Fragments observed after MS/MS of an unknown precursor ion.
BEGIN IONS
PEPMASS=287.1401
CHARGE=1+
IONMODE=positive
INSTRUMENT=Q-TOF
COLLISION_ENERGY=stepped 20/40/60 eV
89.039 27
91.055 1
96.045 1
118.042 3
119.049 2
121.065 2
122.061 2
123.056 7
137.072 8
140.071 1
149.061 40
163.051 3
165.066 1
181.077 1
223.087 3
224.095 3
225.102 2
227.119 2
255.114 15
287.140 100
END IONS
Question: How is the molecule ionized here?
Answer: [M+H]+
Question: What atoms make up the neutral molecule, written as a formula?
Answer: C16H18N2O3
Question: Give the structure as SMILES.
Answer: COCc1ccc(C(=O)Nc2ccc(OC)nc2C)cc1
Question: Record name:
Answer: N-(6-methoxy-2-methylpyridin-3-yl)-4-(methoxymethyl)benzamide
